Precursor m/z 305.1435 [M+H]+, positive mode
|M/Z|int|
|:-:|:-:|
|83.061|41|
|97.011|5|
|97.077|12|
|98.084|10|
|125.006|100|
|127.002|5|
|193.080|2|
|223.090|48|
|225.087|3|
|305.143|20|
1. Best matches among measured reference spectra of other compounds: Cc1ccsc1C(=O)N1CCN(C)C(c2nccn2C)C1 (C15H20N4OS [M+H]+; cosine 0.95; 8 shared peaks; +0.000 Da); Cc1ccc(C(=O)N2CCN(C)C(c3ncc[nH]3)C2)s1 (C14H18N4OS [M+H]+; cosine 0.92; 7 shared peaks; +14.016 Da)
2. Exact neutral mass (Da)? 304.1358
3. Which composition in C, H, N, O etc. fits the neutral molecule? C15H20N4OS
4. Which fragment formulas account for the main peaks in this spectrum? 223.090 C11H15N2OS+, 125.006 C6H5OS+, 83.061 C4H7N2+
5. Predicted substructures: amide; tertiary amine; piperazine; thiophene; imidazole
6. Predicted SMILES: Cc1ccc(C(=O)N2CCN(C)C(c3nccn3C)C2)s1
7. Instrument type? Bruker timsTOF Pro 2
8. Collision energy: stepped 20/40/60 eV
9. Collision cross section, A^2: 168.1
